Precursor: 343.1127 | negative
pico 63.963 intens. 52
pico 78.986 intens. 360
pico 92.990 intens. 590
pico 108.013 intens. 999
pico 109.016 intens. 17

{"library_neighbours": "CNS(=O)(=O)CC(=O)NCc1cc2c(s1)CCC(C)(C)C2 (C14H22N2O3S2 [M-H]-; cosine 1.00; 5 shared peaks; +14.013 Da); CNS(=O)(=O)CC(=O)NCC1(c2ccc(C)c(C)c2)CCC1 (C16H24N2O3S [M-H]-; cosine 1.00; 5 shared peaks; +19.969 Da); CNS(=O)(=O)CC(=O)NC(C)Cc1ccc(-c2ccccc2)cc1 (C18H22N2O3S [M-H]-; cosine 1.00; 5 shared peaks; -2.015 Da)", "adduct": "[M-H]-", "neutral_mass": "344.1195", "formula": "C18H20N2O3S", "smiles": "CNS(=O)(=O)CC(=O)N1Cc2ccccc2C(c2ccccc2)C1", "name": "N-methyl-2-oxo-2-(4-phenyl-1,2,3,4-tetrahydroisoquinolin-2-yl)ethane-1-sulfonamide", "instrument": "Bruker timsTOF Pro 2", "collision_energy": "40 eV", "ccs": "181.5"}
